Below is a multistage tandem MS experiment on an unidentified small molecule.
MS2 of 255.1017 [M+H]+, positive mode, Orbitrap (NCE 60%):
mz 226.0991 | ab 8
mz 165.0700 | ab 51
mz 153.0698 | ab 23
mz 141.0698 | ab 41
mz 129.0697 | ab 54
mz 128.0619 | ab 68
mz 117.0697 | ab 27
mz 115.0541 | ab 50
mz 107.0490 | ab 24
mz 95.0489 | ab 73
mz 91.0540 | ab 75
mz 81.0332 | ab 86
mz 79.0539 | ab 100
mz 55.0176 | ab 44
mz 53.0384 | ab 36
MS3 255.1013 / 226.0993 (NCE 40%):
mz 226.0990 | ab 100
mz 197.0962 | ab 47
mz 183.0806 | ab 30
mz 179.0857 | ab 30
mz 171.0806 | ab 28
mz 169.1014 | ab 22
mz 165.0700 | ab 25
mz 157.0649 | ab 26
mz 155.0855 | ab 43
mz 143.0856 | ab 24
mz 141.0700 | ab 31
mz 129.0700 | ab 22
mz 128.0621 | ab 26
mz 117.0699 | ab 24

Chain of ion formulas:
C16H15O3+, minus CHO gives C15H14O2+
{"formula": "C16H14O3", "smiles": "O=C1C(=Cc2ccco2)CCCC1=Cc1ccco1"}
